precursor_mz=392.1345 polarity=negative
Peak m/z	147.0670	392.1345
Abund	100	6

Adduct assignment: [M-H]-
Identify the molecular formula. C18H18F3N5O2
Annotate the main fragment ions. 147.0670 C7H7N4-
Predicted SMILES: Cc1cc2nccc(NC(=O)NCc3ccc(COCC(F)(F)F)cc3)n2n1
Instrument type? Orbitrap ID-X
Collision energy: NCE 20
